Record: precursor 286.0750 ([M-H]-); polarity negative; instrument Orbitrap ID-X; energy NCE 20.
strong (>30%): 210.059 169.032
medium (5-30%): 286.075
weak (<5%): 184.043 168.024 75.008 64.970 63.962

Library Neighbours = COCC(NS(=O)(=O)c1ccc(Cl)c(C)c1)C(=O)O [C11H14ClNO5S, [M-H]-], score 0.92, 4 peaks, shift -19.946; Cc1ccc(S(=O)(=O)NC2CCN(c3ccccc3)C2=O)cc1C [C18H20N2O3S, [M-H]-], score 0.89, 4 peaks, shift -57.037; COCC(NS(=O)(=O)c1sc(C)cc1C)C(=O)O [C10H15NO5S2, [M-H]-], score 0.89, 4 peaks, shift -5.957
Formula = C12H17NO5S
Precursor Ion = C12H16NO5S-
Fragments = 210.059 C10H12NO2S-; 169.032 C8H9O2S-
Smiles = c1cc(C)cc(C)c1S(=O)(=O)NC(COC)C(=O)O
